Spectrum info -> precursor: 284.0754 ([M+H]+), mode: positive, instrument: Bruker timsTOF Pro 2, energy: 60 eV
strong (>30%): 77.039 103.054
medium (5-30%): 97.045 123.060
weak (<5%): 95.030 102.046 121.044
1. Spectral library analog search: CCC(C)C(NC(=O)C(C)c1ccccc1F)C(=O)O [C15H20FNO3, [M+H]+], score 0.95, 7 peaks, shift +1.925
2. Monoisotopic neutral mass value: 283.0678
3. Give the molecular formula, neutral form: C13H14FNO3S
4. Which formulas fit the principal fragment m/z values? 123.060 C8H8F+, 121.044 C8H6F+, 103.054 C8H7+, 102.046 C8H6+, 97.045 C6H6F+, 77.039 C6H5+
5. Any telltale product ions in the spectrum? 77.039 = phenyl
6. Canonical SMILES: Cc1cc(CS(=O)(=O)C(C)c2ccc(F)cc2)on1
